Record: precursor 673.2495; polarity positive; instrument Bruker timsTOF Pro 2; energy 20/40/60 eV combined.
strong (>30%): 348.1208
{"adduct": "[2M+Na]+", "neutral_mass": "325.1314", "formula": "C19H19NO4", "precursor_ion": "C38H38N2NaO8+", "fragments": "348.1208 C19H19NNaO4+"}
